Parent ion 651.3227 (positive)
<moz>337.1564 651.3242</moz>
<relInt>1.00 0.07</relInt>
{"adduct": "[2M+Na]+", "formula": "C15H26N2O3S", "instrument": "Bruker timsTOF Pro 2", "collision_energy": "20 eV", "ccs": "244.7"}
